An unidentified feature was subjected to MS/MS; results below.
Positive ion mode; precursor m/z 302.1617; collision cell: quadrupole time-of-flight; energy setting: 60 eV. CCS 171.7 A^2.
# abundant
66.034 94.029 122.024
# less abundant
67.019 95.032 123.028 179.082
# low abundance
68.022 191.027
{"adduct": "[M+H]+", "neutral_mass": "301.1539", "fragments": "122.024 C6H4NO2+, 94.029 C5H4NO+, 66.034 C4H4N+", "formula": "C15H19N5O2", "groups": "amide, pyridine", "smiles": "c1nncn1CCN(C)C(=O)c1ccnc(OC2CCC2)c1", "name": "2-cyclobutoxy-N-methyl-N-[2-(4H-1,2,4-triazol-4-yl)ethyl]pyridine-4-carboxamide"}
